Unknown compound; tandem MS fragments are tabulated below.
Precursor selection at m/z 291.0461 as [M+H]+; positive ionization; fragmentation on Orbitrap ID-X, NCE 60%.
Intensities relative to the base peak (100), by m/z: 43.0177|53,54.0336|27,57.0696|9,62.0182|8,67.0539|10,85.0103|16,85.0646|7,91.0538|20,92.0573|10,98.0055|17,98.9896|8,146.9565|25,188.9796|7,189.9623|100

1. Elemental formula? C10H14N2O4S2
2. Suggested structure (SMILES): CC1(NC(=O)c2csc(S(N)(=O)=O)c2)CCOC1
